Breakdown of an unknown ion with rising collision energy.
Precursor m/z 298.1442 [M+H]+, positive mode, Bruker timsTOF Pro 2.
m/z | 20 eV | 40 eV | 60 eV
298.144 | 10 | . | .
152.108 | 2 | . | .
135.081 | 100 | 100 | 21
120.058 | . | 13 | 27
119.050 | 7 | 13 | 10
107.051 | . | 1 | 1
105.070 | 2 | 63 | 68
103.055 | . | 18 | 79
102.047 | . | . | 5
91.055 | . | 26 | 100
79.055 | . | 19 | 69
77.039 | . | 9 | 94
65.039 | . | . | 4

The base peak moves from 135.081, C9H11O+, at the lowest energy to 91.055, C7H7+, at the highest.
Molecular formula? C18H19NO3
Inferred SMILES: COc1ccc(CCNC(=O)C2Cc3ccccc3O2)cc1
